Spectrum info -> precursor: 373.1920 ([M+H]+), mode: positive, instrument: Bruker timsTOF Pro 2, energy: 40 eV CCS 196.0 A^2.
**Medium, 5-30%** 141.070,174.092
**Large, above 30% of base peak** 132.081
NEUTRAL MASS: 372.1838
PRECURSOR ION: C24H25N2O2+
FRAGMENTS: 174.092 C11H12NO+; 141.070 C11H9+; 132.081 C9H10N+
FORMULA: C24H24N2O2
GROUPS: amide, benzene ring
SMILES: N(Cc1ccc2ccccc2c1)C(=O)CC1c2ccccc2CCN1C(C)=O
